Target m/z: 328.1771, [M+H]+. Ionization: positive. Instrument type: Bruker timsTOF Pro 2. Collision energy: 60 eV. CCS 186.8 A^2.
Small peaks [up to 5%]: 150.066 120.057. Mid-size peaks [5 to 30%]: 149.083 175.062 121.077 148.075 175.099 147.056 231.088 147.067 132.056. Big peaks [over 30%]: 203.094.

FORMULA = C17H21N5O2
SMILES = Cc1n[nH]c2ncc(NC(=O)C3CC(=O)N(C4CCCC4)C3)cc12
